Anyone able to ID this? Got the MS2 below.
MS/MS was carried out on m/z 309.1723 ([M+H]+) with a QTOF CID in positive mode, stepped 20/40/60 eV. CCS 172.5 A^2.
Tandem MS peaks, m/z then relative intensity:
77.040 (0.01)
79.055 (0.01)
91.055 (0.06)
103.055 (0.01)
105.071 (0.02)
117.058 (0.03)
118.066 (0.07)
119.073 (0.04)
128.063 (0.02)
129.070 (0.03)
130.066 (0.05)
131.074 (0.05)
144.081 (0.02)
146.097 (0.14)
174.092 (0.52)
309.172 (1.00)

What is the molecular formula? C18H20N4O
Structure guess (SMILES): C1CC1c1nccc(NCc2cccc(N3CCCC3=O)c2)n1
